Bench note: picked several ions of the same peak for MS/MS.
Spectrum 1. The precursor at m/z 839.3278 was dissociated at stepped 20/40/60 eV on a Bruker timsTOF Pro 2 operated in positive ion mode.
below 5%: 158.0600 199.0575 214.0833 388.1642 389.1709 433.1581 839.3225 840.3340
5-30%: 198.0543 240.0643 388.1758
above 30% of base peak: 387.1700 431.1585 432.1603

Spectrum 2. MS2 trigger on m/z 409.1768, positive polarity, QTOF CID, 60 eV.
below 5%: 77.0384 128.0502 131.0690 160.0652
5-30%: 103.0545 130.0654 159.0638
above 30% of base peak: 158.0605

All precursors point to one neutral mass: 408.1693 from 839.3278 as [2M+Na]+; 408.1695 from 409.1768 as [M+H]+.
1. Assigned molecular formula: C23H24N2O5
2. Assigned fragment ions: from the [2M+Na]+ precursor, 431.1585 C23H24N2NaO5+, 240.0643 C14H10NO3+, 214.0833 C11H13NNaO2+, 198.0543 C12H8NO2+, 158.0600 C10H8NO+
3. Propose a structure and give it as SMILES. C(=O)(O)CC1c2cc(OC)c(OC)cc2CCN1C(=O)c1cn(C)c2ccccc12
